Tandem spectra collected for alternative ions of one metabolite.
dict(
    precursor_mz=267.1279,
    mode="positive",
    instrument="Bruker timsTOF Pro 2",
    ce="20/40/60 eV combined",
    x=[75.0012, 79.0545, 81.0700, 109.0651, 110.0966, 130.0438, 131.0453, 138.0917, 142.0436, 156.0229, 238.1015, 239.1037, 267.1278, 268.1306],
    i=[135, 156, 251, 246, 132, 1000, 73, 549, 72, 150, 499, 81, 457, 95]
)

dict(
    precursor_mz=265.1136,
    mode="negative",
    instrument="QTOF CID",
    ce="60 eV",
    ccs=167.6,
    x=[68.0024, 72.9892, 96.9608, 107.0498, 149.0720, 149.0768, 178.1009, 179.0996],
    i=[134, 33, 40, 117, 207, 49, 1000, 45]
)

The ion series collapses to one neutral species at 266.1206 from 267.1279 as [M+H]+; 266.1209 from 265.1136 as [M-H]-.
Formula: C12H18N4OS. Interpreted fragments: from the [M-H]- precursor, 107.0498 C7H7O-. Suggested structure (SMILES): CCc1nnc(NC(=O)C2CC23CCNCC3)s1.
